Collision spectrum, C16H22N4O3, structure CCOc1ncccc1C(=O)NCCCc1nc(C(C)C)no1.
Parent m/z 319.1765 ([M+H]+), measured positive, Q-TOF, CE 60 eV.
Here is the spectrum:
66.034:106[C4H4N+] 67.018:42[C4H3O+] 78.034:81[C5H4N+] 80.050:59[C5H6N+] 94.029:955[C5H4NO+] 104.049:29[C7H6N+] 106.029:24[C6H4NO+] 122.024:999[C6H4NO2+] 124.040:75[C6H6NO2+] 148.040:21[C8H6NO2+] 150.055:41[C8H8NO2+]
